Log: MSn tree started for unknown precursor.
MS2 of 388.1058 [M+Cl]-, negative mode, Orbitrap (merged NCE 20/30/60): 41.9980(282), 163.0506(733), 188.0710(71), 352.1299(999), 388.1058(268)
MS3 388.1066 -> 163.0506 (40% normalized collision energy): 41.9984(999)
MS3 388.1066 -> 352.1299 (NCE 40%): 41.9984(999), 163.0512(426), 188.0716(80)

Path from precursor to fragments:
C19H19ClN3O4- -(C11H12ClNO2)-> C8H7N2O2-
C19H19ClN3O4- -(ClH)-> C19H18N3O4-
Which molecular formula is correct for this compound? C19H19N3O4. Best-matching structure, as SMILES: COc1cccc(N2CC(NC(=O)c3cccc(C(N)=O)c3)CC2=O)c1.
